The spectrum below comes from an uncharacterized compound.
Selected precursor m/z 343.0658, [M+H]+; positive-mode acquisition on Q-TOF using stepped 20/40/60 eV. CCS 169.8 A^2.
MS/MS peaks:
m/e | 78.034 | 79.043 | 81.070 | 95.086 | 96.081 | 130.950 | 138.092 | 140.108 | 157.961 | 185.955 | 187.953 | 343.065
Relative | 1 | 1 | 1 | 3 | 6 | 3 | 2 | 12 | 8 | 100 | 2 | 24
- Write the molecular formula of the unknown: C14H19BrN2O3
- SMILES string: Cn1cc(Br)cc1C(=O)N1CCCC(CCC(=O)O)C1
